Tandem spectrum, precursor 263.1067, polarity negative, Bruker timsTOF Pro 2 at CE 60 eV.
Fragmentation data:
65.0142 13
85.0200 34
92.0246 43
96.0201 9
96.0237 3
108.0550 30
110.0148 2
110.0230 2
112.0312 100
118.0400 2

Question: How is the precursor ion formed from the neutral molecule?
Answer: [M-H]-
Question: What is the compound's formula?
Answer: C11H13FN6O
Question: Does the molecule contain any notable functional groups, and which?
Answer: aniline nitrogen; pyrimidine; aryl fluoride
Question: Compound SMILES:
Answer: Fc1cnc(NCC2CCOC2c2ncn[nH]2)nc1
